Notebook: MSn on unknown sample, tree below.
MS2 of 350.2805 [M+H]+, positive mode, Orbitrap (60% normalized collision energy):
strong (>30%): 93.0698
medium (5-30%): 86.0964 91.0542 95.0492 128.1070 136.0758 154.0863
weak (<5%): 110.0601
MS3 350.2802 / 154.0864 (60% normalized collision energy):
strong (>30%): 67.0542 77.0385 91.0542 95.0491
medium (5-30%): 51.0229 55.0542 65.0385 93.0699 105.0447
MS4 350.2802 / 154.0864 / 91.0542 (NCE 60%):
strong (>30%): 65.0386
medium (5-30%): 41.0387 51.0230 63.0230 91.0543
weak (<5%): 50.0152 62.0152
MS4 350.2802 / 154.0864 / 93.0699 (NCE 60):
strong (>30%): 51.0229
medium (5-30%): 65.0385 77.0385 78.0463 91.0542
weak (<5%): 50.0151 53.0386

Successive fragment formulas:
C20H36N3O2+, minus C12H24N2 gives C8H12NO2+, minus CH5NO2 gives C7H7+
C20H36N3O2+, minus C12H24N2 gives C8H12NO2+, minus CH3NO2 gives C7H9+
1. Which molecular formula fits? C20H35N3O2
2. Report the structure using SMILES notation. O=C(NCC1(N2CCCCC2)CCCCC1)N1C2CCC1CC(O)C2
